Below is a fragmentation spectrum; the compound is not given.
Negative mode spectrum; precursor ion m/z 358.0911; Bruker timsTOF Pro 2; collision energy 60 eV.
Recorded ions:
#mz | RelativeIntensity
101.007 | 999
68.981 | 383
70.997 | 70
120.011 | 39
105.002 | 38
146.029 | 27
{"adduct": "[M-H]-", "formula": "C14H21N3O4S2", "smiles": "O=S(=O)(C1CC1)N1CCC(NC(=O)c2scnc2COC)CC1"}
